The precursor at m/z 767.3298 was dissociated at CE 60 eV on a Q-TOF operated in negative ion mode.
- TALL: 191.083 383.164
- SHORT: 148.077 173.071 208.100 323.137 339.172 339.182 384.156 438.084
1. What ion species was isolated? [2M-H]-
2. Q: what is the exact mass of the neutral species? 384.1685
3. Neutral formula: C21H24N2O5
4. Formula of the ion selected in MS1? C42H47N4O10-
5. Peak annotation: 191.083 C10H11N2O2-; 173.071 C10H9N2O-
6. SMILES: COc1cccc(C(C)(CC(=O)O)NC(=O)c2cc3c([nH]c2=O)CCCC3)c1
